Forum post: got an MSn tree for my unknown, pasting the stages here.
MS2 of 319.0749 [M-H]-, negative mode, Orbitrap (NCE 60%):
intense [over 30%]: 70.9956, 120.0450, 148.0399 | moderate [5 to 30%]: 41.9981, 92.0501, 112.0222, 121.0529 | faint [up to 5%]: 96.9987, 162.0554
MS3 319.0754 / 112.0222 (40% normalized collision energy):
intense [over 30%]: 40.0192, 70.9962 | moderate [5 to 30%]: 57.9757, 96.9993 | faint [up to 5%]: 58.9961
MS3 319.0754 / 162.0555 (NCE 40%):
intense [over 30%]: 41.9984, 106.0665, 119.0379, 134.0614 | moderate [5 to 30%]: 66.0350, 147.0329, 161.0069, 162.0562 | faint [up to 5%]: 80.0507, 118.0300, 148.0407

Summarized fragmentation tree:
C15H15N2O4S-, minus C10H9NO4 gives C5H6NS-
C15H15N2O4S-, minus C6H7NO2S gives C9H8NO2-
Formula: C15H16N2O4S
Smiles: Cc1nc(C)c(C(=O)Nc2ccc(OCC(=O)O)cc2C)s1
